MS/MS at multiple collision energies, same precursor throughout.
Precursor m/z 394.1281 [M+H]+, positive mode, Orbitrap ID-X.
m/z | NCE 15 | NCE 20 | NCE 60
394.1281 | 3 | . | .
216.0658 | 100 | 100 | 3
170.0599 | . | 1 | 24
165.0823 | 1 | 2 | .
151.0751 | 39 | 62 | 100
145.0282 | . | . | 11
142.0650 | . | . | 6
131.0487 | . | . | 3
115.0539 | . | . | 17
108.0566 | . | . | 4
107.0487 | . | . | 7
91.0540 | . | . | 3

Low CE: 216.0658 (C12H10NO3+) most intense. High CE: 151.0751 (C9H11O2+) most intense.
Give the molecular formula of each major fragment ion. 216.0658 C12H10NO3+; 170.0599 C11H8NO+; 151.0751 C9H11O2+; 145.0282 C9H5O2+
State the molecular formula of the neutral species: C22H19NO6
Enter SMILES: COc1ccc(CC(=O)OCc2cc(-c3cc4ccccc4o3)on2)cc1OC
